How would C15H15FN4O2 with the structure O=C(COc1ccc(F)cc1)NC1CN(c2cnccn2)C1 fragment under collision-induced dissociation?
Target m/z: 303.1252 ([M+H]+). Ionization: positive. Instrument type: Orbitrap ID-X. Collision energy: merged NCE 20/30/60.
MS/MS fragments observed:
303.1252 100
134.0708 73
133.0630 32
132.0552 27
108.0552 13
107.0599 13
149.0818 6
81.0443 6
150.0895 5
192.1001 4
56.0492 3
120.0552 3
109.0630 3
97.0391 3
69.0444 3
191.0924 2
80.0365 2
174.0897 2
80.0490 2
96.0552 2
